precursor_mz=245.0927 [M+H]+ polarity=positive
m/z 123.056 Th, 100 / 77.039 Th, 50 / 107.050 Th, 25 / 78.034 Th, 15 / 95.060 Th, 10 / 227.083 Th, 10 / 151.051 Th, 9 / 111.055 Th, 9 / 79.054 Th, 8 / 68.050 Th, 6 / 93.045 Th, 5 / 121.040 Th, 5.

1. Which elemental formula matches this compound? C13H12N2O3
2. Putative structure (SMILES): O=C(COc1ccccc1)Nc1cccnc1O
3. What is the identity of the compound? N-(2-hydroxypyridin-3-yl)-2-phenoxyacetamide
4. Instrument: Bruker timsTOF Pro 2
5. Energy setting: stepped 20/40/60 eV
6. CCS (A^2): 155.3
